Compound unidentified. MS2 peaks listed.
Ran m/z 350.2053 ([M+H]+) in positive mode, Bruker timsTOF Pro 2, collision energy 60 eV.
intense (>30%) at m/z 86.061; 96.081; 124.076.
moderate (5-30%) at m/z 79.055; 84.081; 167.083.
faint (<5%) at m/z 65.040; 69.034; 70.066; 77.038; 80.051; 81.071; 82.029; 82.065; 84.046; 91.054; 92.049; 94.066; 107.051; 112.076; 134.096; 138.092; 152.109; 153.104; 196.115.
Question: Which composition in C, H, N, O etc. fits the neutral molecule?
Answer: C16H26F3N3O2
Question: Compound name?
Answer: 4-(2-oxopyrrolidin-1-yl)-N-(1,1,1-trifluoro-3-methylpentan-2-yl)piperidine-1-carboxamide
Question: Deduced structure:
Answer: C1CN(C(=O)NC(C(C)CC)C(F)(F)F)CCC1N1CCCC1=O
